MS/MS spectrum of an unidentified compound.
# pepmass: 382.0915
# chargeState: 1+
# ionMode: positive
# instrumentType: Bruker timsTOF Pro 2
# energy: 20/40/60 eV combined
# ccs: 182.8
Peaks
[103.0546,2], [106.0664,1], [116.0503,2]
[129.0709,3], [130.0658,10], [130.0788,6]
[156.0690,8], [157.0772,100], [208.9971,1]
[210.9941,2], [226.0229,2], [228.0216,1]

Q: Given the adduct [M+H]+, what is the neutral mass? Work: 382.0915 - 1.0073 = 381.0842 Da.
Allowing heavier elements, C20H20BrN3 fits at +0.4 ppm (RDBE 12).
Main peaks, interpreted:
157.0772 C10H9N2+, loss of C10H12BrN
156.0690 C10H8N2+, loss of C10H13BrN
130.0788 C10H10+, loss of C10H11BrN3
129.0709 C10H9+, loss of C10H12BrN3
The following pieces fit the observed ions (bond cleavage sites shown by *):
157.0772 *C(c1ccccc1)c1ncc[nH]1
156.0690 *C(c1ccccc1)c1ncc[nH]1
130.0788 *CC1(c2cccc(*)c2)CC1
129.0709 *CC1(c2cccc(*)c2)CC1
Taken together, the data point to C(NCC1(c2cccc(Br)c2)CC1)(c1ccccc1)c1ncc[nH]1 (C20H20BrN3).
